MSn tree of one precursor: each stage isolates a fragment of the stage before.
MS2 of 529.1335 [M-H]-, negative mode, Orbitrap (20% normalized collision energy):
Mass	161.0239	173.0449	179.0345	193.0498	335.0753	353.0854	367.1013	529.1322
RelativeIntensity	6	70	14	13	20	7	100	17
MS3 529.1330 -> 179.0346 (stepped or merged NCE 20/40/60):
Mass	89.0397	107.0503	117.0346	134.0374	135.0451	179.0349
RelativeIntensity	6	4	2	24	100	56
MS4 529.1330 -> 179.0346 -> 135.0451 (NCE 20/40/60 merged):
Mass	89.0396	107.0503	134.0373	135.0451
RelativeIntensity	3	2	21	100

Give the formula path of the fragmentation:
C26H25O12- -(C17H18O8)-> C9H7O4- -(CO2)-> C8H7O2-
- Which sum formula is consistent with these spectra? C26H26O12
- Superclass/class: Organic oxygen compounds > Organooxygen compounds > Alcohols and polyols
- SMILES: COc1ccc(C=CC(=O)OC2C(O)CC(O)(C(=O)O)CC2OC(=O)C=Cc2ccc(O)c(O)c2)cc1O
